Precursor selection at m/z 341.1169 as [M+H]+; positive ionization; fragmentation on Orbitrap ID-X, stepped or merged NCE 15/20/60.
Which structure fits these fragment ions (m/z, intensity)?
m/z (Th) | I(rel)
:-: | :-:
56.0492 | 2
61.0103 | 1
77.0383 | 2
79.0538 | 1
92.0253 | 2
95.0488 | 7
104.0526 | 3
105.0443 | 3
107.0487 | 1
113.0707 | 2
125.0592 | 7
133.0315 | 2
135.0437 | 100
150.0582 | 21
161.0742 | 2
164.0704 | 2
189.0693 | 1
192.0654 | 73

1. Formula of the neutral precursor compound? C15H20N2O5S
2. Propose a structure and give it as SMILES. COc1ccc(C(=O)NCC(=O)NC(CCSC)C(=O)O)cc1
